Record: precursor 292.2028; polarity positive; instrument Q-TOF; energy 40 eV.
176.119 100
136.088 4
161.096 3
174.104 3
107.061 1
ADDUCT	[M+H]+
CANDIDATE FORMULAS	C9H25N9S (+0.6 ppm), C16H25N3O2 (+2.9 ppm), C9H22FN9O (+8.2 ppm); 9 CHNOPSFCl formulas within 10 ppm
FORMULA	C16H25N3O2
SMILES	Cc1cnc(N2CCCC2C2COCCC2(C)O)nc1C
